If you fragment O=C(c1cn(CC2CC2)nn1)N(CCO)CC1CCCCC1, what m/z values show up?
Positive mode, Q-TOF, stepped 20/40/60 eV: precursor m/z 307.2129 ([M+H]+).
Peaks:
307.213 100 C16H27N4O2+
140.144 43 C9H18N+
225.160 27
279.207 23
211.120 21 C9H15N4O2+
140.072 15 C7H10NO2+
180.139 9
129.066 9
183.113 8
124.078 7 C7H10NO+
156.139 7 C9H18NO+
207.150 7
150.067 6 C7H8N3O+
138.128 6 C9H16N+
237.160 6
141.068 6
289.204 6 C16H25N4O+
196.135 5
97.102 5 C7H13+
192.175 5
